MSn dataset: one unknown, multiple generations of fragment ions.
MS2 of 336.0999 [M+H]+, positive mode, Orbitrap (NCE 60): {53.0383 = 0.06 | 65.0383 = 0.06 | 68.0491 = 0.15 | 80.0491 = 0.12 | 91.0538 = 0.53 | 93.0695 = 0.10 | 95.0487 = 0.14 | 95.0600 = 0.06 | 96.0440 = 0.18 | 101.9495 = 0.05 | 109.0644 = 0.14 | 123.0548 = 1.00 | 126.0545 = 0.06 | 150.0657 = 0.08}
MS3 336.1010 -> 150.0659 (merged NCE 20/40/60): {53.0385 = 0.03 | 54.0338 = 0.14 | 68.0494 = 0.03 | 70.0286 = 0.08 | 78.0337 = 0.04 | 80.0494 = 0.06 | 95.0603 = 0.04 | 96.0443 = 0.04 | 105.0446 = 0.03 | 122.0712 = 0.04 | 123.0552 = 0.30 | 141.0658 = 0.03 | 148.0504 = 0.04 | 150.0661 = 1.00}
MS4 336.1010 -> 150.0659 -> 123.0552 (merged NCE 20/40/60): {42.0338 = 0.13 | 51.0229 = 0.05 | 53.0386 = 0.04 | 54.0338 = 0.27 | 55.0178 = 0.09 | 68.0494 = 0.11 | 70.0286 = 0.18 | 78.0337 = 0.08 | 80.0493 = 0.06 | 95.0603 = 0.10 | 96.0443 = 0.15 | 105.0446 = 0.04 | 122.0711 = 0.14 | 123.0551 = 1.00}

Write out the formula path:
C15H18N3O4S+ -(C8H10O3S)-> C7H8N3O+ -(CHN)-> C6H7N2O+
Formula	C15H17N3O4S
Smiles	COc1ccc(C)cc1S(=O)(=O)N1CCc2nc[nH]c(=O)c2C1
